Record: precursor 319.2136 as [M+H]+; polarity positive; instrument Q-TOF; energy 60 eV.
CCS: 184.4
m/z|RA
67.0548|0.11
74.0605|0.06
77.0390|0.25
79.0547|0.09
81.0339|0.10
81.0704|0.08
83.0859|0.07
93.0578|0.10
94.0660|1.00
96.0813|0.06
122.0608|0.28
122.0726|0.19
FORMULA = C17H26N4O2
NAME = 4-(2-cyclohexylmorpholine-4-carbonyl)-4,5,6,7-tetrahydro-1H-1,2,3-benzotriazole
SMILES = O=C(C1CCCc2[nH]nnc21)N1CCOC(C2CCCCC2)C1
